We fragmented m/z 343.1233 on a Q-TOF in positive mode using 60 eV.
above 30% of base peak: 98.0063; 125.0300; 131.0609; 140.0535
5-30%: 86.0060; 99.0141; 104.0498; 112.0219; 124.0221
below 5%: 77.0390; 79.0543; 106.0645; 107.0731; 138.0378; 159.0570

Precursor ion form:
[M+H]+
MolecularFormula:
C17H18N4O2S
Proposed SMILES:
CCC(C)(NC(=O)Cn1c(=O)cnc2ccccc21)c1nccs1
Can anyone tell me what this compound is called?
2-(2-oxo-1,2-dihydroquinoxalin-1-yl)-N-[2-(1,3-thiazol-2-yl)butan-2-yl]acetamide
